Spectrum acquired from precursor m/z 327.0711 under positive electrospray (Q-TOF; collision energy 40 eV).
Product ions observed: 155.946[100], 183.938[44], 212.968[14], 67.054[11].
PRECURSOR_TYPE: [M+H]+. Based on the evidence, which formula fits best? C14H19BrN2O2. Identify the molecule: 5-bromo-N-[2-(2-methyloxan-4-yl)ethyl]pyridine-2-carboxamide. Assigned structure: C1C(CCNC(=O)c2ccc(Br)cn2)CCOC1C.
